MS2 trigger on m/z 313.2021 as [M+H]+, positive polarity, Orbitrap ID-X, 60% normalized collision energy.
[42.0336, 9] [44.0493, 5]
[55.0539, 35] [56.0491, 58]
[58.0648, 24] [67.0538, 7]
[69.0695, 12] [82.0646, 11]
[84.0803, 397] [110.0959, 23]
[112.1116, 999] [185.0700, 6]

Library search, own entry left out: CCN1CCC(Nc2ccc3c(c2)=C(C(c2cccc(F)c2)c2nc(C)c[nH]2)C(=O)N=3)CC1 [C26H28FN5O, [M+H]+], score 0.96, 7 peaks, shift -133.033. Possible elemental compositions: C18H24N4O (-0.6 ppm), C13H24F4N4 (+3.6 ppm), C15H25FN4O2 (-4.3 ppm); 11 CHNOPSFCl formulas within 5 ppm. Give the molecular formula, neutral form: C18H24N4O. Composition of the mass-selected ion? C18H25N4O+. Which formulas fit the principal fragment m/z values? 112.1116 C7H14N+; 84.0803 C5H10N+; 56.0491 C3H6N+; 55.0539 C4H7+. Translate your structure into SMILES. CCN1CCCC1CNCc1cccc(Oc2ncccn2)c1.
